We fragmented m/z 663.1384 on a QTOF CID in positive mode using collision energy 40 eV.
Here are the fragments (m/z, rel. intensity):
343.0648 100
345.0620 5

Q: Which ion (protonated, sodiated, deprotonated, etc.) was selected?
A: [2M+Na]+
Q: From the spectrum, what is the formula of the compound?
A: C16H17ClN2OS
Q: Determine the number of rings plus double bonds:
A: 9
